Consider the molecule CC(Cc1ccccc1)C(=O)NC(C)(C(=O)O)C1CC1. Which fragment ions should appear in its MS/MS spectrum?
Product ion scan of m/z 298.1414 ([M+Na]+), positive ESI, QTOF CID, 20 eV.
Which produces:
Faint, ≤ 5 %: [189.0781 [C11H11NO2+]]
Moderate, 5–30 %: [84.0796 [C5H10N+] / 187.0661 / 230.1531 [C15H20NO+] / 254.1500]
Intense, > 30 %: [186.0891 [C10H13NNaO+] / 187.0741 [C10H12NaO2+] / 298.1428 [C16H21NNaO3+]]
CCS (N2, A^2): 165.5
